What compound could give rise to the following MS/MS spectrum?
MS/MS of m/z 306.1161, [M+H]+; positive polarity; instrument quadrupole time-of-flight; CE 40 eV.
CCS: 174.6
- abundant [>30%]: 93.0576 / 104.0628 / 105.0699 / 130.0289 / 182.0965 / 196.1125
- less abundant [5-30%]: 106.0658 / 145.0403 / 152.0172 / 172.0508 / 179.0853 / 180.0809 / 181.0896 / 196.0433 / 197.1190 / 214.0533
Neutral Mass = 305.1086
Precursor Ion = C16H20NO3S+
Fragments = 196.1125 C14H14N+, 182.0965 C13H12N+, 105.0699 C8H9+, 104.0628 C8H8+, 93.0576 C6H7N+
Formula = C16H19NO3S
Rdbe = 8
Groups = sulfone; alcohol; aniline nitrogen; benzene ring
Smiles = Cc1ccccc1CNc1ccc(S(=O)(=O)CCO)cc1
